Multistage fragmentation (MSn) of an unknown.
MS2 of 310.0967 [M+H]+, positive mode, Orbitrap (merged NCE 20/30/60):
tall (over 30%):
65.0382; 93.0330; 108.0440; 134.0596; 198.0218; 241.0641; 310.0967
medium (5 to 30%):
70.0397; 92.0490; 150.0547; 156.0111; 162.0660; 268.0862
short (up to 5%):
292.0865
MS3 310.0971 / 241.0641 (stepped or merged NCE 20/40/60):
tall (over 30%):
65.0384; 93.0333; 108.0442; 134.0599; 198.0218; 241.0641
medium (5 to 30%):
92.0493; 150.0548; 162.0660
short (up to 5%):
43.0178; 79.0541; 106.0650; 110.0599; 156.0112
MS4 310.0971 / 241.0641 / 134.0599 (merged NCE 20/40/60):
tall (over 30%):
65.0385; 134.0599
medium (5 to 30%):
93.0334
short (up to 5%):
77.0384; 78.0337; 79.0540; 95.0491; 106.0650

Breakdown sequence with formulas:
C12H16N5O3S+, minus C2H3N3 gives C10H13N2O3S+, minus C2H5NO2S gives C8H8NO+
formula	C12H15N5O3S
smiles	CC(=O)Nc1ccc(S(=O)(=O)NCCn2cncn2)cc1
